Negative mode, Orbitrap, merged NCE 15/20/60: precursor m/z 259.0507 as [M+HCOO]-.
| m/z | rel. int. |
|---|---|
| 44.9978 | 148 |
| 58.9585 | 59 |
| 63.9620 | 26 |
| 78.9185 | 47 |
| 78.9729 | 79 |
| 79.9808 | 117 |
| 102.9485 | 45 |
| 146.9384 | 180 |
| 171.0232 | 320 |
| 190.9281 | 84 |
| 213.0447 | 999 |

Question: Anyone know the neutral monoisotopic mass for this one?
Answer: 214.0524
Question: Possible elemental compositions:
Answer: C7H10N4O2S (+0.2 ppm), C15H6N2 (-2.8 ppm), C5H12FN2O4P (+2.9 ppm); 8 CHNOPSFCl formulas within 5 ppm
Question: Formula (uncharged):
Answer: C7H10N4O2S
Question: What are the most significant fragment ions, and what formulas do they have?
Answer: 213.0447 C7H9N4O2S-
Question: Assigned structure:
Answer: NC(N)=NS(=O)(=O)c1ccc(N)cc1
Question: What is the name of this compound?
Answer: sulfaguanidine
